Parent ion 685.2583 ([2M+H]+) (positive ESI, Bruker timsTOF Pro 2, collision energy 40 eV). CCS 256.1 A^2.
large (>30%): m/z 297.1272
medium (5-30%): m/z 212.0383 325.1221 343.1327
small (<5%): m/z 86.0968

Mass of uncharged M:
342.1249
Predicted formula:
C15H22N2O5S
Q: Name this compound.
(2S)-2-{[4-(dimethylsulfamoyl)phenyl]formamido}-3,3-dimethylbutanoic acid
Inferred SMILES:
CC(C)(C)C(NC(=O)c1ccc(S(=O)(=O)N(C)C)cc1)C(=O)O
